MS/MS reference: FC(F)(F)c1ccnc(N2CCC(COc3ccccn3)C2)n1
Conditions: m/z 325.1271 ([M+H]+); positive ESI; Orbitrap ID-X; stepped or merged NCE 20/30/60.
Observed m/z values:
44.049 7 C2H6N+
55.054 7 C4H7+
67.054 5 C5H7+
70.065 9 C4H8N+
82.065 5 C5H8N+
91.054 11
93.044 5
96.044 7 C5H6NO+
136.087 10 C7H10N3+
145.026 15
165.027 4
173.021 42
176.043 47 C6H5F3N3+
202.058 38 C8H7F3N3+
228.074 4 C10H9F3N3+
230.090 95 C10H11F3N3+
238.054 5
287.111 6 C15H13F2N4+
307.117 27 C15H14F3N4+
325.127 100 C15H16F3N4O+
